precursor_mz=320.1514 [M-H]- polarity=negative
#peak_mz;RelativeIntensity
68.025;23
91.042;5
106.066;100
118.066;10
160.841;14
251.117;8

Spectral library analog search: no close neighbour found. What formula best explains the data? C18H19N5O. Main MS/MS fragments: 118.066 C8H8N-; 106.066 C7H8N-; 91.042 C6H5N-. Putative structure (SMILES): Cc1cccc(NC(=O)NC(Cn2nccn2)c2ccccc2)c1. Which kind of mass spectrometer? Orbitrap ID-X, MSn scans merged into one pseudo-MS2. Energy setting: merged NCE 15/20/40/60.
